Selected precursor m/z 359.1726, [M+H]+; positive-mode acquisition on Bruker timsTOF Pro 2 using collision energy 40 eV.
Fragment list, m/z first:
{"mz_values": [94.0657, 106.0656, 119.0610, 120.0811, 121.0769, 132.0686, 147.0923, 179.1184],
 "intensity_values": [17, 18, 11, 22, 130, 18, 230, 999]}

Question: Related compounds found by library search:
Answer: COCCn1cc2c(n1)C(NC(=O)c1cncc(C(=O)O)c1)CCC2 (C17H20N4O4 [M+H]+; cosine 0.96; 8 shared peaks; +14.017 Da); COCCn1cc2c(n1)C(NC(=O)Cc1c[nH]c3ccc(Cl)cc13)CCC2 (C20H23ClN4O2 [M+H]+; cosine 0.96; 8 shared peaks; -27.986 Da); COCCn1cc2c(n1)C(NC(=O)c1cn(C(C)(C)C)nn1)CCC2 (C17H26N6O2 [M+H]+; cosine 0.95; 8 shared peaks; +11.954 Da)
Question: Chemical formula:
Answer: C18H22N4O4
Question: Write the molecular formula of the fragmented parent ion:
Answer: C18H23N4O4+
Question: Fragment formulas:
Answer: 179.1184 C10H15N2O+, 147.0923 C9H11N2+, 121.0769 C7H9N2+
Question: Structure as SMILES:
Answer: COCCn1cc2c(n1)C(NC(=O)c1ccc(C(=O)O)c(C)n1)CCC2
